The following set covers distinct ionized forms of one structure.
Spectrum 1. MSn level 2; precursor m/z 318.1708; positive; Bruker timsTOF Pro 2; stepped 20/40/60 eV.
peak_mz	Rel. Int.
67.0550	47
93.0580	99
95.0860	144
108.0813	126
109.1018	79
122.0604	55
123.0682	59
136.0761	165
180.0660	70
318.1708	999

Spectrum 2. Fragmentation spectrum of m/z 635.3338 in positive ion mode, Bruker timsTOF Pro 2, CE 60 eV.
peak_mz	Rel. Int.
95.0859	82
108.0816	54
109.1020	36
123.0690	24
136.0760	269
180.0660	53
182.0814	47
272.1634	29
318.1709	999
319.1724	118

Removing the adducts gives 317.1635 from 318.1708 as [M+H]+; 317.1633 from 635.3338 as [2M+H]+.
Formula: C18H23NO4. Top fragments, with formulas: from the [2M+H]+ precursor, 318.1709 C18H24NO4+, 180.0660 C9H10NO3+, 136.0760 C8H10NO+, 108.0816 C7H10N+, 95.0859 C7H11+. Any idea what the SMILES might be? C1(CC(=O)Nc2ccc(OCC(=O)O)cc2C)CC2CCC1C2.
